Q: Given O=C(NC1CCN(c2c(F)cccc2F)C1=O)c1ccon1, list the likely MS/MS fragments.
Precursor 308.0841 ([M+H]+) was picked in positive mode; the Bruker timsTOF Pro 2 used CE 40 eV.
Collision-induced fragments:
strong (>30%): 142.0466 [C7H6F2N+]
medium (5-30%): 140.0311 [C7H4F2N+] 196.0571 [C10H8F2NO+] 168.0623 [C9H8F2N+] 95.0293 [C6H4F+]
weak (<5%): 148.0565
